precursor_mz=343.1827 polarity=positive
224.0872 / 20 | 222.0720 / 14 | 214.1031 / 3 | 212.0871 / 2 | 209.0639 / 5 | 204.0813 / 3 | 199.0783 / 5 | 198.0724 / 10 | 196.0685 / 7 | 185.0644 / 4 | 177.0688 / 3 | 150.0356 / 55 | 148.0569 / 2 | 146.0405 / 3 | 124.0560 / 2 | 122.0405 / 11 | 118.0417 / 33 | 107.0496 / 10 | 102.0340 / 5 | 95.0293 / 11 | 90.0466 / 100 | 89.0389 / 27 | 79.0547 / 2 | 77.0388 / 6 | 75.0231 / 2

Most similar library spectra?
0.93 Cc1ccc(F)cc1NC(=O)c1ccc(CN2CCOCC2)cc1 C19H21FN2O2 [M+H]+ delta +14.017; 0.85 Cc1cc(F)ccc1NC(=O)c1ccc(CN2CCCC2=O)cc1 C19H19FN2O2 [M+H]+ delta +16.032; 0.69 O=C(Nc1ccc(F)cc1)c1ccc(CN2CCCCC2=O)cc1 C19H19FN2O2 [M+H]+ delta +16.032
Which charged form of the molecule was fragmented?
[M+H]+
Possible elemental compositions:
C10H24F2N8OS (-2.2 ppm), C20H23FN2O2 (+3.1 ppm), C15H29F2O4P (-5.1 ppm), C15H23F5N2O (+6.9 ppm), C25H23F (-8.6 ppm); 43 CHNOPSFCl formulas within 10 ppm
Suggest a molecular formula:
C20H23FN2O2
Which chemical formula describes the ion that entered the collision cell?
C20H24FN2O2+
Report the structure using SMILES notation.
Cc1ccc(F)cc1NC(=O)c1ccc(CN2CCOC(C)C2)cc1
Which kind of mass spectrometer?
Bruker timsTOF Pro 2
Which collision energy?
60 eV
Collision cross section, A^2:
191.3
